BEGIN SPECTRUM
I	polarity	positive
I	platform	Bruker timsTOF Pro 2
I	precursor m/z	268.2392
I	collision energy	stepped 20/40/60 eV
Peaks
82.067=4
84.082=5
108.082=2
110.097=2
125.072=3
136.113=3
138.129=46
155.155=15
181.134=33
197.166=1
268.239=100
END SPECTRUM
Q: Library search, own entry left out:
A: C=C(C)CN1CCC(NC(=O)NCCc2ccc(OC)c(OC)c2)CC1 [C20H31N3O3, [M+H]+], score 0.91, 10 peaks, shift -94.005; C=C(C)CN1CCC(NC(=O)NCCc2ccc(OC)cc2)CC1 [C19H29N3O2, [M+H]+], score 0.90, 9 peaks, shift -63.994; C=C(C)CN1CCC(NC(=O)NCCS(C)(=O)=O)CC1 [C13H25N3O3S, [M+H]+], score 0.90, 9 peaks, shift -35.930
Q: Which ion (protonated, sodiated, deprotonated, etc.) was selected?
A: [M+H]+
Q: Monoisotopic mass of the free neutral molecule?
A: 267.2311
Q: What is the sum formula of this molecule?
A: C15H29N3O
Q: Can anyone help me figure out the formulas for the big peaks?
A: 181.134 C10H17N2O+; 155.155 C9H19N2+; 138.129 C9H16N+
Q: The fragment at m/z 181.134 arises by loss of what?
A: C5H13N
Q: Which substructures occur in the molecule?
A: tertiary amine; urea; piperidine
Q: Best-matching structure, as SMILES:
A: C=C(C)CN1CCC(NC(=O)NCC(C)(C)C)CC1
